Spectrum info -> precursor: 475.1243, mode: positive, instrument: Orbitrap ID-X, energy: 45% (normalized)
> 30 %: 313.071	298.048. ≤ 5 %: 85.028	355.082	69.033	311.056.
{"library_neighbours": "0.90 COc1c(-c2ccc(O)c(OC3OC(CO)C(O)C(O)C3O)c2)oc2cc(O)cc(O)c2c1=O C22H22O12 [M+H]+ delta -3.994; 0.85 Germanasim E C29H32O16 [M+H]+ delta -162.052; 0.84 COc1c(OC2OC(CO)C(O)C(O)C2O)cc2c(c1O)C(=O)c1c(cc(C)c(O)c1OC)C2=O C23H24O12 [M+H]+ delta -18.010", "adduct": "[M+H]+", "candidate_formulas": "C19H24ClF5N2O2S (+0.6 ppm), C15H25F6N2O4PS (-1.4 ppm), C23H22O11 (+1.7 ppm), C21H18F3N6O2P (-2.3 ppm), C12H21ClF6N8OS (+3.9 ppm); 213 CHNOPSFCl formulas within 5 ppm", "formula": "C23H22O11", "fragments": "313.071 C17H13O6+; 298.048 C16H10O6+", "class": "Isoflavonoid O-glycosides", "np_class": "Shikimates and Phenylpropanoids; Isoflavonoids", "smiles": "COc1c2c(cc3occ(-c4ccc(OC5OC(CO)C(O)C(O)C5O)cc4)c(=O)c13)OCO2", "name": "5-Methoxy-4'-(beta-D-glucopyranosyloxy)-6,7-(methylenedioxy)isoflavone", "main_family": "Iridaceae"}
